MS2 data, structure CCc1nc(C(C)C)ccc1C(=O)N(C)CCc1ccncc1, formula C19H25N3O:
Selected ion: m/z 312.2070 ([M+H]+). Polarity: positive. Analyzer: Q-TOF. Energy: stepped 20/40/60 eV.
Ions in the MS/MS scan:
312.208 : 1.00 [C19H26N3O+]
176.108 : 0.81 [C11H14NO+]
106.066 : 0.75 [C7H8N+]
207.150 : 0.47 [C12H19N2O+]
132.082 : 0.30 [C9H10N+]
148.113 : 0.26 [C10H14N+]
133.089 : 0.25 [C9H11N+]
160.077 : 0.20 [C10H10NO+]
CCS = 174.9
